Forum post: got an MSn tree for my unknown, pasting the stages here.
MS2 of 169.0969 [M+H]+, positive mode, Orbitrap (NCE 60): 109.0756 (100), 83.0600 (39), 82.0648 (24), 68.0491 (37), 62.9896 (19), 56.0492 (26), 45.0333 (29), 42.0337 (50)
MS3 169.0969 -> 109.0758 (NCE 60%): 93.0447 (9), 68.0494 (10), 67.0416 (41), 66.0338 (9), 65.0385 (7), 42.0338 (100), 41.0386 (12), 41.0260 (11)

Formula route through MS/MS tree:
C8H13N2O2+ -(C2H4O2)-> C6H9N2+
- Anyone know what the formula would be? C8H12N2O2
- Elucidated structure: CC(CC(=O)O)c1cnn(C)c1
